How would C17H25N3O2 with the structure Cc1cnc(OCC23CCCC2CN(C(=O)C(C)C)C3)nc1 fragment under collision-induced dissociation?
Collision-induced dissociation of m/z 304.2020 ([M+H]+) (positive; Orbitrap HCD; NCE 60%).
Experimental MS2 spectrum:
# Abundant, >30%
124.112 [C8H14N+]
# Less abundant, 5-30%
95.085 [C7H11+]	107.085 [C8H11+]	111.055 [C5H7N2O+]
# Low abundance, <5%
43.054 [C3H7+]	79.054 [C6H7+]
